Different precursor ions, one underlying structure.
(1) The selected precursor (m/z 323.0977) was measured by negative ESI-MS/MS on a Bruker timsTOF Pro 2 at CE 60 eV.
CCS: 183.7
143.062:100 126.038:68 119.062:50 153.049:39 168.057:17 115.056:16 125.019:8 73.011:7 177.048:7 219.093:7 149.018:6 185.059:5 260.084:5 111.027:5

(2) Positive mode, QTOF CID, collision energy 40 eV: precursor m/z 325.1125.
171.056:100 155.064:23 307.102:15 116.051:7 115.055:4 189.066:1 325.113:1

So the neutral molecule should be 324.1050 from 323.0977 as [M-H]-, 324.1052 from 325.1125 as [M+H]+.
1. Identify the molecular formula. C17H16N4OS
2. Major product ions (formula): from the [M+H]+ precursor, 307.102 C17H15N4S+; 171.056 C10H7N2O+; 155.064 C7H11N2S+
3. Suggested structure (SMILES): O=C(Nc1nc2c(s1)CCCC2)c1cc(-c2ccccc2)[nH]n1
